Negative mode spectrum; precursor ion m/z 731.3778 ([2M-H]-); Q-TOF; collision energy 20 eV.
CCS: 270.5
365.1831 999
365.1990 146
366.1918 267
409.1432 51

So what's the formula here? C18H22N8O
